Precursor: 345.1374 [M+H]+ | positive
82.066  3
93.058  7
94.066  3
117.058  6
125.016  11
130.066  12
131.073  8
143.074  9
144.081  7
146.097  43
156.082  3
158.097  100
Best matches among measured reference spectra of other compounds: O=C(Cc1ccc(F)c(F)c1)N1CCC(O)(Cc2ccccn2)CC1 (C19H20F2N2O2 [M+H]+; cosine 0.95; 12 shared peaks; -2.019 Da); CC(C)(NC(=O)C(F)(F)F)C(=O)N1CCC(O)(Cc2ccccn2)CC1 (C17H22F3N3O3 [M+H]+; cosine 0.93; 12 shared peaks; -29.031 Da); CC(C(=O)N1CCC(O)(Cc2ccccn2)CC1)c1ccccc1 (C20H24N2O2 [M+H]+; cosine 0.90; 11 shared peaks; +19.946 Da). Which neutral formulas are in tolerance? C18H26Cl2O2 (-2.5 ppm), C19H21ClN2O2 (+2.8 ppm), C15H27Cl2FO3 (-5.8 ppm); 72 CHNOPSFCl formulas within 10 ppm. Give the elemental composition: C19H21ClN2O2. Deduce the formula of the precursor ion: C19H22ClN2O2+. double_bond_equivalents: 10. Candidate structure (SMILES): O=C(Cc1ccc(Cl)cc1)N1CCC(O)(Cc2ccccn2)CC1. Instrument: Bruker timsTOF Pro 2. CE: 40 eV.
